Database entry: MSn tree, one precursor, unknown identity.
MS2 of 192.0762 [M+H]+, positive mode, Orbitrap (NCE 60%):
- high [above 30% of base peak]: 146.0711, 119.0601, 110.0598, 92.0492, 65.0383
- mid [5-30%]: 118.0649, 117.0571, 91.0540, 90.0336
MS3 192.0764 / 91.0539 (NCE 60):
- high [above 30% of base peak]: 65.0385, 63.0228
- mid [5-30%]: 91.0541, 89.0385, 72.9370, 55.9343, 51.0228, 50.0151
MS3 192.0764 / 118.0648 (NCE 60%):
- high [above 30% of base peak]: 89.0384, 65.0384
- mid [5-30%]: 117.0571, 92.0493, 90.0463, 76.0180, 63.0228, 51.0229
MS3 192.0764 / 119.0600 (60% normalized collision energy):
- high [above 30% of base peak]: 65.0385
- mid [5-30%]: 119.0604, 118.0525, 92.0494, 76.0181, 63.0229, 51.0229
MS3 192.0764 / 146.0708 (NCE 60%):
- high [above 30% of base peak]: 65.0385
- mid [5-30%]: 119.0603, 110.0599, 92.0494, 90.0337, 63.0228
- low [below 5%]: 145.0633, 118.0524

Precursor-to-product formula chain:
C9H10N3O2+, minus CH2O2 gives C8H8N3+
{"formula": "C9H9N3O2", "smiles": "Cc1cnc2c(cnn2CC(=O)O)c1"}
